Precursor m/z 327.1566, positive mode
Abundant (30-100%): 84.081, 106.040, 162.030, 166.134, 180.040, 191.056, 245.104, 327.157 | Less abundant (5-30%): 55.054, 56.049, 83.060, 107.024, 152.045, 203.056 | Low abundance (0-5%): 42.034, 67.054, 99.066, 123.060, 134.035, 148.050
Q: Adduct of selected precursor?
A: [M+H]+
Q: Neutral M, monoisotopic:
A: 326.1491
Q: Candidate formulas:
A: C16H18N6O2 (+0.6 ppm), C14H27ClO6 (-0.9 ppm), C8H19F5N6O2 (+1.1 ppm), C16H26N2OS2 (+2.0 ppm), C21H23FS (-3.5 ppm); 25 CHNOPSFCl formulas within 5 ppm
Q: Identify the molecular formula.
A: C16H18N6O2
Q: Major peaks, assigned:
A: 245.104 C12H13N4O2+; 166.134 C9H16N3+; 84.081 C5H10N+
Q: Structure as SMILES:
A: C1(n2cc(C)cn2)CCN(C(=O)c2ccnc3[nH]c(=O)[nH]c23)CC1
Q: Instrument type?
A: Orbitrap ID-X
Q: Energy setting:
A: stepped or merged NCE 20/30/60
